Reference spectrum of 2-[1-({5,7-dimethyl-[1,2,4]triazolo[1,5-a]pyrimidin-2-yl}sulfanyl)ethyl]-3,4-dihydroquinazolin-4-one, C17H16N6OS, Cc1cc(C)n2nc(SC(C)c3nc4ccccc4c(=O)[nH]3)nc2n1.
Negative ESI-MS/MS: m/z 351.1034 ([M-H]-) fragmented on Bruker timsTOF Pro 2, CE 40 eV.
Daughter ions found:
abundant: 147.068 [C7H7N4-] 171.056 [C10H7N2O-]
less abundant: 146.057 146.061 172.064 178.031 203.031
